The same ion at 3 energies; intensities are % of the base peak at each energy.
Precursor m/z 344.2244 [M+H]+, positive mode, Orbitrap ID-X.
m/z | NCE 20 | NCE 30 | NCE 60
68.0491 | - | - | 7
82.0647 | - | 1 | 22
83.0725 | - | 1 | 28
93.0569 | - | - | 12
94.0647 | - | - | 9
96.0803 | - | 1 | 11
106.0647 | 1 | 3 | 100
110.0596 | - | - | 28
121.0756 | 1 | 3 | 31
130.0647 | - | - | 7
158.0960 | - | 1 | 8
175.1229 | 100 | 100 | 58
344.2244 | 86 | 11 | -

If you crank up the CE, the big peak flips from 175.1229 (C11H15N2+) to 106.0647 (C7H8N+).
1. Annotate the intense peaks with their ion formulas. 175.1229 C11H15N2+; 121.0756 C7H9N2+; 106.0647 C7H8N+; 96.0803 C6H10N+; 83.0725 C5H9N+; 82.0647 C5H8N+
2. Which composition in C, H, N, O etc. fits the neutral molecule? C19H26FN5
3. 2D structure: CC(C)c1ncnc(N(C)C2CCCN(Cc3ccccn3)C2)c1F
